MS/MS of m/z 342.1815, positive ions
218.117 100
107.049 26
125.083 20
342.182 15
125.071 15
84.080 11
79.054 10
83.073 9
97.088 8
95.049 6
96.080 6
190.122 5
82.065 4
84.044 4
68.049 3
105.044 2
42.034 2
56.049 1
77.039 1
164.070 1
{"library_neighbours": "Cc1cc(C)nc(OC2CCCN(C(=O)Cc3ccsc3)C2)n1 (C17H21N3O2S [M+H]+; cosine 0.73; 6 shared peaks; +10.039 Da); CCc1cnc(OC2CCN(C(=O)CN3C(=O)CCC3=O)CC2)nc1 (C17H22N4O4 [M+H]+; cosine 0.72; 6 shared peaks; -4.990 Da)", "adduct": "[M+H]+", "candidate_formulas": "C19H23N3O3 (+0.8 ppm), C17H28NO4P (-4.0 ppm), C9H24FN9O2S (-4.5 ppm); 21 CHNOPSFCl formulas within 5 ppm", "formula": "C19H23N3O3", "fragments": "218.117 C13H16NO2+, 125.083 C7H11NO+, 107.049 C7H7O+", "diagnostic_ions": "84.080 = tetrahydropyridinium (piperidine type)", "rdbe": "10", "smiles": "Cc1cc(OC2CCCN(C(=O)COc3ccccc3)C2)nc(C)n1", "instrument": "Orbitrap ID-X", "collision_energy": "merged NCE 15/20/60"}
